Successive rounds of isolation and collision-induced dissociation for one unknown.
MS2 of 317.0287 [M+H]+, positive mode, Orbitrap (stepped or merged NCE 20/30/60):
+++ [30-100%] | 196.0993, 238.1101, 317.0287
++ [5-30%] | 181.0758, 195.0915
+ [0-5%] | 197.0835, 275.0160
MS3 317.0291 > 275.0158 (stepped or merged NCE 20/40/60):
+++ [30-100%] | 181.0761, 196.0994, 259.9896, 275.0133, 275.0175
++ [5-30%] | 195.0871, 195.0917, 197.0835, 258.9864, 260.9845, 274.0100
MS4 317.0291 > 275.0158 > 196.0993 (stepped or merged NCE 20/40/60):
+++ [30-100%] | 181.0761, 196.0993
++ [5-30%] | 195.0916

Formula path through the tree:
C15H14BrN2O+ -(C2H2O)-> C13H12BrN2+ -(Br)-> C13H12N2+
What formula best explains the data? C15H13BrN2O. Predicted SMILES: CC(=O)Nc1ccc2c(c1)c1cc(Br)ccc1n2C.
